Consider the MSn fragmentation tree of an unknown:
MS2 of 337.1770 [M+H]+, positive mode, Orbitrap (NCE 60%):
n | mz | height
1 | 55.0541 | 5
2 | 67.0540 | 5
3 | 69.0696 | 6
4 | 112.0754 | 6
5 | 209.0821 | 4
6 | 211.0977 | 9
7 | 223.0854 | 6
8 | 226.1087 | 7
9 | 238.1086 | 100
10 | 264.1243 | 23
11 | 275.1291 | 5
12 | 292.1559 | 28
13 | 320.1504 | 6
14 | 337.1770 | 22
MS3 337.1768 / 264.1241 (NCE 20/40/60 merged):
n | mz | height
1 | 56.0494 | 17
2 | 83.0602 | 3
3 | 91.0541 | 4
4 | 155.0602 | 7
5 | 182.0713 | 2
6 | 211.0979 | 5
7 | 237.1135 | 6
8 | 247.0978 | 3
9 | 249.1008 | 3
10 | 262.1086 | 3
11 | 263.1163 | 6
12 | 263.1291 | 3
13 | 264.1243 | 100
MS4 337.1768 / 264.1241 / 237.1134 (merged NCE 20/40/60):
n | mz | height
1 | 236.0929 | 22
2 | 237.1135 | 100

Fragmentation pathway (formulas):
C18H21N6O+, minus C3H7NO gives C15H14N5+, minus CHN gives C14H13N4+
FORMULA	C18H20N6O
SMILES	Cc1ccccc1-n1ncc2c(N3CCC(C(N)=O)CC3)ncnc21
NAME	1-[1-(2-methylphenyl)-1H-pyrazolo[3,4-d]pyrimidin-4-yl]piperidine-4-carboxamide
